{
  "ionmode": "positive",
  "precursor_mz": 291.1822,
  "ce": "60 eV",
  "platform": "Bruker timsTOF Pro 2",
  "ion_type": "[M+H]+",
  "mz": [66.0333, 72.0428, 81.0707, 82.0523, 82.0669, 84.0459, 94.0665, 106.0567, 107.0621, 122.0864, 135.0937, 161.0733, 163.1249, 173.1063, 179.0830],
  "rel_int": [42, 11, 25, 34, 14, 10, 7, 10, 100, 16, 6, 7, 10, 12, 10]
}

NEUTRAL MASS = 290.1743
FORMULA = C15H22N4O2
SMILES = c1cn(C2CC2)c(C2N(C(=O)C3(O)CNC3)CC2(C)C)n1
NAME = 3-[2-(1-cyclopropyl-1H-imidazol-2-yl)-3,3-dimethylazetidine-1-carbonyl]azetidin-3-ol
